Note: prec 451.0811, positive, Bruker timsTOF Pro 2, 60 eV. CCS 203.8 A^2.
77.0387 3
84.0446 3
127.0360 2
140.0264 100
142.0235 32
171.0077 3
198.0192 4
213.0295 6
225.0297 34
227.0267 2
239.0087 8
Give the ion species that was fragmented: [M+H]+. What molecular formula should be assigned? C20H17ClF2N4O2S. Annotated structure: CN(CC(=O)Nc1nc(-c2cc(F)ccc2F)cs1)CC(=O)Nc1ccccc1Cl. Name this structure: 2-({[(2-chlorophenyl)carbamoyl]methyl}(methyl)amino)-N-[4-(2,5-difluorophenyl)-1,3-thiazol-2-yl]acetamide.
